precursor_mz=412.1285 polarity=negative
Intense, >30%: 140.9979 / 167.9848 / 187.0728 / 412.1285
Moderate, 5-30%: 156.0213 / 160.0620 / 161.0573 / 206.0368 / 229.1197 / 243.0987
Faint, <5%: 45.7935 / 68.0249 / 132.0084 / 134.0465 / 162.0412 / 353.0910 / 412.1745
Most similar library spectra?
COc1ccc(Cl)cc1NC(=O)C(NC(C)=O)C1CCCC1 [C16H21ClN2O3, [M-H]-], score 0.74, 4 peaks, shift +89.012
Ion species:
[M-H]-
Formula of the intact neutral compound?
C19H20ClN7O2
Deduce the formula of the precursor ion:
C19H19ClN7O2-
2D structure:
COc1ccc(Cl)cc1NC(=O)C1CCCN(c2cc(-n3cncn3)ncn2)C1
Instrument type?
Orbitrap ID-X
Which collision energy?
stepped or merged NCE 20/45/60
